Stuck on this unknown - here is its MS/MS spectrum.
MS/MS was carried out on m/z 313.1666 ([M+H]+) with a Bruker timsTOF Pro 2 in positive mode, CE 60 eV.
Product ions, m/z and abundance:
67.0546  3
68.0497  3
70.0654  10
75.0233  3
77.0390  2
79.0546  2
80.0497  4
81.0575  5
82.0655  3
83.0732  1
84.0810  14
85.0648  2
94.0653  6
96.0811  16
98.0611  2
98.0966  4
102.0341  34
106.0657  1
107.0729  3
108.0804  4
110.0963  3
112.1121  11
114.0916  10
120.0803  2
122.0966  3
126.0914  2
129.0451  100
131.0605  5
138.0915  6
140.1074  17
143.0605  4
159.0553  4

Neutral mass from [M+H]+: 313.1666 - 1.0073 = 312.1593 Da.
31 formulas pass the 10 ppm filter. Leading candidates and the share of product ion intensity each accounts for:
C10H20N10S 0.0 ppm, 85%
C14H21FN4O3 -1.4 ppm, 62%
C17H20N4O2 +2.2 ppm, 99%
C10H17FN10O +7.2 ppm, 99%
C12H18F2N8 -9.4 ppm, 85%
Fragment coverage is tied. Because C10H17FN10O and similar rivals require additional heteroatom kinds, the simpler C17H20N4O2 is chosen (+2.2 ppm; RDBE 10).
So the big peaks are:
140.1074 C8H14NO+, loss of C9H7N3O
129.0451 C8H5N2+, loss of C9H16N2O2
112.1121 C7H14N+, loss of C10H7N3O2
96.0811 C6H10N+, loss of C11H11N3O2
84.0810 C5H10N+, loss of C12H11N3O2
Substructures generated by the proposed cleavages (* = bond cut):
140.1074 *CC1CN2CCCC2CO1
129.0451 *c1cnc2ccccc2n1
96.0811 *CC1CCCN1C*
Formula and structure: C17H20N4O2; O=C(NCC1CN2CCCC2CO1)c1cnc2ccccc2n1
Stereochemistry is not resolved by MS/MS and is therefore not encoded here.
